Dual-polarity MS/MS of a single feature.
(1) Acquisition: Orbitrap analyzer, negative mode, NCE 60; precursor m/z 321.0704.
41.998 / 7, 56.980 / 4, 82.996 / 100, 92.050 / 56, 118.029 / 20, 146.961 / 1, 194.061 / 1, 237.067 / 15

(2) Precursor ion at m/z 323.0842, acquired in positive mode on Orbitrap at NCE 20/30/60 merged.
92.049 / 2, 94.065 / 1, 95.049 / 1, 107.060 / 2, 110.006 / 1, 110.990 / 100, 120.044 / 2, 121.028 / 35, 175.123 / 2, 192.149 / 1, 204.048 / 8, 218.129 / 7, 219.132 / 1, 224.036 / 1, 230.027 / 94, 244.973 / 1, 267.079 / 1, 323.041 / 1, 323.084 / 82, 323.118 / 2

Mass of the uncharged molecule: 322.0777 from 321.0704 as [M-H]-; 322.0769 from 323.0842 as [M+H]+.
1. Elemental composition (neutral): C18H14N2O2S
2. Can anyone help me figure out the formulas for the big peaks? from the [M-H]- precursor, 237.067 C14H9N2O2-; 118.029 C7H4NO-; 92.050 C6H6N-; 82.996 C4H3S-; 41.998 CNO-
3. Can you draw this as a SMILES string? O=C(Nc1ccccc1)c1ccc(NC(=O)c2cccs2)cc1
